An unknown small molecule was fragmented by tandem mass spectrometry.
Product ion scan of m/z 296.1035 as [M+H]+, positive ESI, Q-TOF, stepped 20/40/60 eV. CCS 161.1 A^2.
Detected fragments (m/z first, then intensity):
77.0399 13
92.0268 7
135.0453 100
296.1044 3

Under [M+H]+, neutral M equals 296.1035 - 1.0073 = 295.0962 Da.
How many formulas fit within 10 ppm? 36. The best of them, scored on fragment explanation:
C9H13N9OS -0.5 ppm, 100%
C16H13N3O3 +1.8 ppm, 100%
C13H14FN3O4 -2.1 ppm, 100%
C8H14F5N3O3 +2.3 ppm, 100%
C14H18NO4P -3.8 ppm, 100%
Candidate C16H13N3O3 preferred (+1.8 ppm, RDBE 12); candidates such as C9H13N9OS achieve the same coverage only with more heteroatom kinds.
Observed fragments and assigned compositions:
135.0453 C8H7O2+, loss of C8H7N3O; methylenedioxybenzyl or methoxybenzoyl
77.0399 C6H5+, loss of C10H9N3O3; phenyl
Proposed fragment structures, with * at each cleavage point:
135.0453 *C(=O)c1ccccc1OC
77.0399 *c1ccccc1
The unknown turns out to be 2-methoxy-N-(4-phenyl-1,2,5-oxadiazol-3-yl)benzamide; its formula is C16H13N3O3 and its SMILES is COc1ccccc1C(=O)Nc1nonc1-c1ccccc1.
